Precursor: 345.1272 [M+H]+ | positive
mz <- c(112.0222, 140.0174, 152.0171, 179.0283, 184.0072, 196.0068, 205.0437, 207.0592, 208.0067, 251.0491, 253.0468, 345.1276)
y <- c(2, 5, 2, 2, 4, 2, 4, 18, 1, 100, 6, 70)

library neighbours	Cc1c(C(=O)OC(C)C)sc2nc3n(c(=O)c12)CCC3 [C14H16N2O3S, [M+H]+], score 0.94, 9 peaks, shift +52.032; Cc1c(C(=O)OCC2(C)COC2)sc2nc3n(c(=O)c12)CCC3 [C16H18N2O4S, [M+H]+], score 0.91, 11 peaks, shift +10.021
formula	C18H20N2O3S
rdbe	10
smiles	Cc1c(C(=O)OCC2CC=CCC2)sc2nc3n(c(=O)c12)CCC3
instrument	Bruker timsTOF Pro 2
collision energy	20/40/60 eV combined
ccs	188.9
